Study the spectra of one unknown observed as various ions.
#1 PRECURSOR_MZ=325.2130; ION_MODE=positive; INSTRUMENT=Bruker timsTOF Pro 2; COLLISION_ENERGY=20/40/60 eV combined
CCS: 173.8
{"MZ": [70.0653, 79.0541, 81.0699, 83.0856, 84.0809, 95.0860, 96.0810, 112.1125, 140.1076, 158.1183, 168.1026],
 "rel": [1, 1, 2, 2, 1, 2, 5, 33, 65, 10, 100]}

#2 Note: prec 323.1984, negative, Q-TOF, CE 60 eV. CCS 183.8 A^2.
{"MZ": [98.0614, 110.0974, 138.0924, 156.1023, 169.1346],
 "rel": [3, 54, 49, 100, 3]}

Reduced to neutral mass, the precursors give 324.2057 from 325.2130 as [M+H]+, 324.2057 from 323.1984 as [M-H]-.
1. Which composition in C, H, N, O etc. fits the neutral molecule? C17H28N2O4
2. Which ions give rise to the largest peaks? from the [M+H]+ precursor, 168.1026 C9H14NO2+, 158.1183 C8H16NO2+, 140.1076 C8H14NO+, 112.1125 C7H14N+, 96.0810 C6H10N+
3. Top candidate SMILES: O=C(O)CCC1CCCCN1C(=O)CN1CCCCCCC1=O
